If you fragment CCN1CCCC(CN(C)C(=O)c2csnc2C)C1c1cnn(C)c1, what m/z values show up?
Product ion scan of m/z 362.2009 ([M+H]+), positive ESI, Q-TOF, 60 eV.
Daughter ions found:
| mass | abundance (%) |
| ----- | ----- |
| 84.974 | 16.7 |
| 94.065 | 10.3 |
| 95.061 | 54.2 |
| 108.081 | 12.1 |
| 119.061 | 7.4 |
| 120.069 | 9.9 |
| 126.001 | 100.0 |
| 135.092 | 21.6 |
CCS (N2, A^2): 186.7
